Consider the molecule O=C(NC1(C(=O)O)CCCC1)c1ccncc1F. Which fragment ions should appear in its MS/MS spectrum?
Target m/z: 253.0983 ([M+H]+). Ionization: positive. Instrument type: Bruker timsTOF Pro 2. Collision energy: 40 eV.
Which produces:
mz,intensity
98.041,100
159.092,93
187.087,32
207.093,26
141.046,17
97.033,11
179.099,11
161.107,4
162.073,3
78.034,3
124.020,3
96.024,3
84.081,2
111.048,2
164.088,2
144.081,2
